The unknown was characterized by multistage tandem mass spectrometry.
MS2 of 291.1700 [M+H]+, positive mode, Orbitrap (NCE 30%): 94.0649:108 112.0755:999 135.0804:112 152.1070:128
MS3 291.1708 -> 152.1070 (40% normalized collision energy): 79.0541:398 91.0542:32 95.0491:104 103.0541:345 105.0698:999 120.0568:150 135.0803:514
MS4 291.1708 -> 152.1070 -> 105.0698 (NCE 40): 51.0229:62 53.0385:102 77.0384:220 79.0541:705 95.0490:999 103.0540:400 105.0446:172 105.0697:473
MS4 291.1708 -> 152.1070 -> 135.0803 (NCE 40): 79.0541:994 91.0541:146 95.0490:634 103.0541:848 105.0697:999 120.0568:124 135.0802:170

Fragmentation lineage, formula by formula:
C16H23N2O3+ -(C7H9NO2)-> C9H14NO+ -(CH5NO)-> C8H9+
C16H23N2O3+ -(C7H9NO2)-> C9H14NO+ -(H3N)-> C9H11O+
Question: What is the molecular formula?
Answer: C16H22N2O3
Question: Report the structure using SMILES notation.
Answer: COc1cccc(CCNC(=O)C2CC3OCCC3N2)c1
